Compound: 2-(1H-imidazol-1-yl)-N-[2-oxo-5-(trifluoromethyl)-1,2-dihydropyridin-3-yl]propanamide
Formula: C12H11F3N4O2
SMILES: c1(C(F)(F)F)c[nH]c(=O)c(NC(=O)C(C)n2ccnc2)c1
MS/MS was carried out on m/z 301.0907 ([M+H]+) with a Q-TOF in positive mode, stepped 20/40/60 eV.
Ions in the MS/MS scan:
BEGIN PEAKS
301.0913[100] <C12H12F3N4O2+>
233.0538[48] <C9H8F3N2O2+>
69.0448[37] <C3H5N2+>
205.0592[31] <C8H8F3N2O+>
215.0431[10] <C9H6F3N2O+>
179.0434[8] <C6H6F3N2O+>
141.0265[6]
137.0513[6]
END PEAKS
